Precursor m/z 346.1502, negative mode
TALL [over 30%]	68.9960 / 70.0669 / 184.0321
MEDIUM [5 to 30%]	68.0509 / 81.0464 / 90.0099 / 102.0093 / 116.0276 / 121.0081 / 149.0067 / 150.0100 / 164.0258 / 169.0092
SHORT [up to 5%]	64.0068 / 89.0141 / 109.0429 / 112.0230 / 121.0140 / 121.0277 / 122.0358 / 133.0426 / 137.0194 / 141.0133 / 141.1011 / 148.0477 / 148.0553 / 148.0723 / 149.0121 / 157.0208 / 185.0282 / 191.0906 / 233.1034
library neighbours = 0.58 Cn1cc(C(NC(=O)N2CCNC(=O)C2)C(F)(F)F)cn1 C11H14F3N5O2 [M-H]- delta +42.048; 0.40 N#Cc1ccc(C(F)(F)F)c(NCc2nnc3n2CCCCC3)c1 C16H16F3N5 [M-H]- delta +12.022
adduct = [M-H]-
formula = C14H20F3N5O2
precursor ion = C14H19F3N5O2-
fragments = 233.1034 C11H13N4O2-, 70.0669 C4H8N-, 68.9960 CF3-, 68.0509 C4H6N-, 64.0068 C3N2-
name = 4-acetyl-N-[2,2,2-trifluoro-1-(1-methyl-1H-pyrazol-4-yl)ethyl]-1,4-diazepane-1-carboxamide
smiles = CC(=O)N1CCCN(C(=O)NC(c2cnn(C)c2)C(F)(F)F)CC1
instrument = Bruker timsTOF Pro 2
collision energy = 60 eV
ccs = 174.8
